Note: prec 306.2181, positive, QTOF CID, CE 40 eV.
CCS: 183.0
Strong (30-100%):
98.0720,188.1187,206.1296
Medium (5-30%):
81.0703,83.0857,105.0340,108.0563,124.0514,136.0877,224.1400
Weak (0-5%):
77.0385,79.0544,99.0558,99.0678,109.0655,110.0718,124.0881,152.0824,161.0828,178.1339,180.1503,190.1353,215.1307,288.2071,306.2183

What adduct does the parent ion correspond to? [M+H]+
Elemental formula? C17H27N3O2
Can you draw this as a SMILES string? Cc1cc(NC(=O)C2CCC(O)CC2)nn1C1CCCCC1
